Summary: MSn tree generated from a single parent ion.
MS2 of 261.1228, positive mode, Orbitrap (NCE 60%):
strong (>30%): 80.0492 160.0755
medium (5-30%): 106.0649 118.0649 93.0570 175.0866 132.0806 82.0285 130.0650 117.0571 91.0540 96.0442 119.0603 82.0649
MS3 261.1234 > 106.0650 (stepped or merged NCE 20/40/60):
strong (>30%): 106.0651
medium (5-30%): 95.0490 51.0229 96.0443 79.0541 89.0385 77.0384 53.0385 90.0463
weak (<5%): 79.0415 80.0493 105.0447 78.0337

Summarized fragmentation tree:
C14H17N2O3+ -(C7H9NO3)-> C7H8N+
Q: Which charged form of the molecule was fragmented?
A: [M+H]+
Q: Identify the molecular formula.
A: C14H16N2O3
Q: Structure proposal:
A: O=C(O)C1CCC(=O)N(C2CC2)C1c1ccncc1
Q: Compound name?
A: rac-(2R,3R)-1-cyclopropyl-6-oxo-2-(pyridin-4-yl)piperidine-3-carboxylic acid
